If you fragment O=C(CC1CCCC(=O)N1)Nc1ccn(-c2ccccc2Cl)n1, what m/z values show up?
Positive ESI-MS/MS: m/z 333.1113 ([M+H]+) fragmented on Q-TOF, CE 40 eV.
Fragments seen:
+ [0-5%]:
117.058	152.027	158.071	167.038	177.022	178.029	183.079
++ [5-30%]:
70.066	131.061	132.069	142.053	159.080	236.059
+++ [30-100%]:
98.060	194.049	218.049
